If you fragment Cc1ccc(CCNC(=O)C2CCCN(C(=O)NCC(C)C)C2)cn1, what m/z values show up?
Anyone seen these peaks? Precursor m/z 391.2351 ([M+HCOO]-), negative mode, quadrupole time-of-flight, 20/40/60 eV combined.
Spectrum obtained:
106.0665 (17) / 127.0858 (2) / 246.1617 (100) / 345.2318 (22) / 345.2408 (4)
